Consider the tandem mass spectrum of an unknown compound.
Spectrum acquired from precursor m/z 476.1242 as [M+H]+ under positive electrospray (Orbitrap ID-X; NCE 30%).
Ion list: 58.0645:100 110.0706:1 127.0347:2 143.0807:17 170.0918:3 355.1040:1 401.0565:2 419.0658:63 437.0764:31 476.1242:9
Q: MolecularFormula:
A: C18H23F2N5O4S2
Q: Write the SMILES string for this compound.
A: N(c1cc(NS(=O)(=O)N2CCC2)nc(SCc2cccc(F)c2F)n1)C(C)C(O)CO
